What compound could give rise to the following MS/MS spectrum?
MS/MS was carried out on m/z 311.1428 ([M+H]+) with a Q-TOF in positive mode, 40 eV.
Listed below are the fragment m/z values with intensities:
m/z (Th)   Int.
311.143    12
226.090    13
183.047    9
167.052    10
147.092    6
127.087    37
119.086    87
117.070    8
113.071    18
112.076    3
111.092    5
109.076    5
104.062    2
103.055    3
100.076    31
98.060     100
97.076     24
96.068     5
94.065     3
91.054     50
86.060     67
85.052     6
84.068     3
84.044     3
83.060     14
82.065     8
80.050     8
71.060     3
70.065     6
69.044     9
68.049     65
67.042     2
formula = C15H22N2O3S
smiles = CC(C)c1cccc(S(=O)(=O)N2CCOC3CNCC32)c1
